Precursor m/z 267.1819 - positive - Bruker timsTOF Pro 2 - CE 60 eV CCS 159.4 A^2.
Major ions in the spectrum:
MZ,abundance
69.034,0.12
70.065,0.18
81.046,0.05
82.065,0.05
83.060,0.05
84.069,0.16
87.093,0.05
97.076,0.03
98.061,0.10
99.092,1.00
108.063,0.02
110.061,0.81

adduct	[M+H]+
neutral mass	266.1743
precursor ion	C13H23N4O2+
fragments	110.061 C6H8NO+, 99.092 C5H11N2+, 98.061 C5H8NO+, 87.093 C4H11N2+, 84.069 C4H8N2+, 81.046 C4H5N2+, 70.065 C4H8N+, 69.034 C4H5O+
formula	C13H22N4O2
rdbe	5
groups	amide, primary amine, tertiary amine, piperazine
smiles	Cc1nc(CN2CCN(C(=O)C(C)N)CC2)oc1C
